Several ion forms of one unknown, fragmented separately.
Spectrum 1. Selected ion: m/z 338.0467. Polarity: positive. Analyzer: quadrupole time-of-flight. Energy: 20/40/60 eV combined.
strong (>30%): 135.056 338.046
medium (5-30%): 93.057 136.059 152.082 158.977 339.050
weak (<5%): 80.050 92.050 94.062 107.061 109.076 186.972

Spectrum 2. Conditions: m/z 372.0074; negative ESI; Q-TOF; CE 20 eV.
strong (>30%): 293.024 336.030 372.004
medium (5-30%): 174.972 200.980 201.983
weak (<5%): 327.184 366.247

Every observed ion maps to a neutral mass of 337.0394 from 338.0467 as [M+H]+, 337.0380 from 372.0074 as [M+Cl]-.
- What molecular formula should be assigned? C15H13Cl2N3O2
- Formula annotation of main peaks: from the [M+H]+ precursor, 158.977 C7H5Cl2+, 152.082 C7H10N3O+, 135.056 C7H7N2O+, 93.057 C6H7N+, 92.050 C6H6N+
- Proposed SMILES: O=C(NCc1cccnc1)NC1COc2c1ccc(Cl)c2Cl
